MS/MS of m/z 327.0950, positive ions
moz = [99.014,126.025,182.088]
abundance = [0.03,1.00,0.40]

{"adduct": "[M+H]+", "neutral_mass": "326.0871", "formula": "C13H18N4O2S2", "groups": "sulfonamide, pyrazole, thiazole", "smiles": "CCC1CCc2nc(NS(=O)(=O)c3cnn(C)c3)sc2C1", "instrument": "Bruker timsTOF Pro 2", "collision_energy": "40 eV", "ccs": "177.6"}
